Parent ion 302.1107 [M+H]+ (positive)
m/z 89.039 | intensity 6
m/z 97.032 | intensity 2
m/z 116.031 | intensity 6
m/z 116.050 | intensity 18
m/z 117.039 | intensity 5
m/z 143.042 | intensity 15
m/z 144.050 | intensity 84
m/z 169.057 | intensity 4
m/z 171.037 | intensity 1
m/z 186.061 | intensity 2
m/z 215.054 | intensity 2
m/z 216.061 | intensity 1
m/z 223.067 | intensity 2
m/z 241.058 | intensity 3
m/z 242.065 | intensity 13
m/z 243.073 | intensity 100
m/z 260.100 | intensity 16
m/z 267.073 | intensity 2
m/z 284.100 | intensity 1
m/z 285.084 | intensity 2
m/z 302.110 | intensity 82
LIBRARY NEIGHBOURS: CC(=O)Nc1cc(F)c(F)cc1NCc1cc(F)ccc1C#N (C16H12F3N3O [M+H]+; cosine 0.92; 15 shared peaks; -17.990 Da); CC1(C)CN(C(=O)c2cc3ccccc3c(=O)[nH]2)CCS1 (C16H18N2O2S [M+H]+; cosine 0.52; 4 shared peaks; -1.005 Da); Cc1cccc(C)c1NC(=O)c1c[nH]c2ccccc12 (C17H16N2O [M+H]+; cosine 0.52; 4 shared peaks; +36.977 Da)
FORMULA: C16H13F2N3O
RDBE: 11
SMILES: CC(=O)Nc1cc(F)c(F)cc1NCc1ccccc1C#N
NAME: N-(2-{[(2-cyanophenyl)methyl]amino}-4,5-difluorophenyl)acetamide
INSTRUMENT: Bruker timsTOF Pro 2
COLLISION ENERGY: stepped 20/40/60 eV
CCS: 161.8
